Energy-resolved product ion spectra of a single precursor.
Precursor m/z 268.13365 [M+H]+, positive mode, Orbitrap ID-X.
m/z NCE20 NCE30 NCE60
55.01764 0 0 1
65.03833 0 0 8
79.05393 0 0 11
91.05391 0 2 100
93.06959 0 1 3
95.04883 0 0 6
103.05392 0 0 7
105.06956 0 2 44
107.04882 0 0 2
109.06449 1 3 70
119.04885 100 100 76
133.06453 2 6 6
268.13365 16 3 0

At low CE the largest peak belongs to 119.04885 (C8H7O+); by high CE, 91.05391 (C7H7+) is largest.
Q: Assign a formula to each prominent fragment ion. 119.04885 C8H7O+; 109.06449 C7H9O+; 105.06956 C8H9+; 91.05391 C7H7+; 79.05393 C6H7+
Which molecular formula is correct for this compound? C17H17NO2
SMILES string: Cc1cccc(C(=O)NC2COc3ccccc3C2)c1
